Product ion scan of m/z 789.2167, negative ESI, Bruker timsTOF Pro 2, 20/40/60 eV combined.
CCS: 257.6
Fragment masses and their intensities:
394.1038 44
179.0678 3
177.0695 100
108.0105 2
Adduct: [2M-H]-
Formula: C15H20F3N3O4S
Fragments: 177.0695 C6H13N2O2S-
Smiles: CCNS(=O)(=O)C1CCN(C(=O)NCc2ccc(OC(F)(F)F)cc2)C1
